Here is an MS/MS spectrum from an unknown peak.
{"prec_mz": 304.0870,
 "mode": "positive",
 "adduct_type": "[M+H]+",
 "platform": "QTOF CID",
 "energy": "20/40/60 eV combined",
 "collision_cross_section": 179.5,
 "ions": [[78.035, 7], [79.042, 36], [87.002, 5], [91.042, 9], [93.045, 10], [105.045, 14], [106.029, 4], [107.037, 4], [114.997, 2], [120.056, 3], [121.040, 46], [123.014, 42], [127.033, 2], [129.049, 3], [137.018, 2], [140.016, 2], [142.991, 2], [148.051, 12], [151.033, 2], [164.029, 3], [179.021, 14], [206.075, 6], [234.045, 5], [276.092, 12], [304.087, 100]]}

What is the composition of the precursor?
C13H14N5O2S+
The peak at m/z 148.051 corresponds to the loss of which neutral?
C6H8N2OS
Assigned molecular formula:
C13H13N5O2S
In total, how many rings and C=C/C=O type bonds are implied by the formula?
10
Identify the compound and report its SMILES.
C(C)Cc1noc(CSc2nnc(-c3ccncc3)o2)n1
